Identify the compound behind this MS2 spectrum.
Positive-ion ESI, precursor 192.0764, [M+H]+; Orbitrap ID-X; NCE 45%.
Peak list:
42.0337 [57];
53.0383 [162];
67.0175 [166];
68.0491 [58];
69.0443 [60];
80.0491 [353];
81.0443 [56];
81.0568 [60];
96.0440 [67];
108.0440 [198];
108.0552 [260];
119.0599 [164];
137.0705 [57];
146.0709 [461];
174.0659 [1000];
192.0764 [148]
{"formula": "C9H9N3O2", "smiles": "Cc1nc2ccnn2c(C)c1C(=O)O"}
